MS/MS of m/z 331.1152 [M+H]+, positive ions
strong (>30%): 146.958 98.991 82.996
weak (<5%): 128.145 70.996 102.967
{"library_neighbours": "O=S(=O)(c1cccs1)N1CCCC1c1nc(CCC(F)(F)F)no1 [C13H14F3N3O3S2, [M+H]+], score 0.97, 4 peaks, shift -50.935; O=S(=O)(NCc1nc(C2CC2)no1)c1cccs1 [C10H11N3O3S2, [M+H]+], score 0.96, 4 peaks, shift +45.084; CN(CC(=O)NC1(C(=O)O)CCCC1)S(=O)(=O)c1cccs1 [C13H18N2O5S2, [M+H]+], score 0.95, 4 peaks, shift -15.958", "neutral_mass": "330.1072", "candidate_formulas": "C11H23O9P (-0.1 ppm), C22H18OS (+0.3 ppm), C14H22N2O3S2 (+2.2 ppm), C10H21F2N4O2PS (-3.5 ppm), C14H15ClN8 (-8.8 ppm); 69 CHNOPSFCl formulas within 10 ppm", "formula": "C14H22N2O3S2", "precursor_ion": "C14H23N2O3S2+", "fragments": "146.958 C4H3O2S2+; 128.145 C8H18N+; 82.996 C4H3S+", "smiles": "CC(C)CCN(C(=O)CNS(=O)(=O)c1cccs1)C1CC1", "instrument": "Bruker timsTOF Pro 2", "collision_energy": "60 eV", "ccs": "177.8"}
